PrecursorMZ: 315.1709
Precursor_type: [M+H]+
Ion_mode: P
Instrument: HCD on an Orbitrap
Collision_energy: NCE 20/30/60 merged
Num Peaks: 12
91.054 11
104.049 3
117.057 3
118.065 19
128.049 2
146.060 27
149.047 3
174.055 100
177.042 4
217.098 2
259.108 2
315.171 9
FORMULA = C18H22N2O3
SMILES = COc1c(C(=O)N2CCOCC2CC2CC2)[nH]c2ccccc12
